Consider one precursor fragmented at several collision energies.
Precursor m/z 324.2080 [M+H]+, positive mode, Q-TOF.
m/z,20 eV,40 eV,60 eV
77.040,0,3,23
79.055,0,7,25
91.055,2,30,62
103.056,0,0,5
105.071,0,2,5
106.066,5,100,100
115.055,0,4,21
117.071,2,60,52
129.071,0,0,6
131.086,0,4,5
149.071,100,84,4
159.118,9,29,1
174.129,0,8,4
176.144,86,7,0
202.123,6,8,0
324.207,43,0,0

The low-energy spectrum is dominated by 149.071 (C8H9N2O+), the high-energy spectrum by 106.066 (C7H8N+).
Q: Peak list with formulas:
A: 176.144 C12H18N+, 159.118 C12H15+, 149.071 C8H9N2O+, 117.071 C9H9+, 115.055 C9H7+, 106.066 C7H8N+, 91.055 C7H7+, 79.055 C6H7+
Q: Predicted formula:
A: C20H25N3O
Q: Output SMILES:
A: C1(c2ccccc2)CC(C)(C)CN1C(=O)NCc1cccc(C)n1
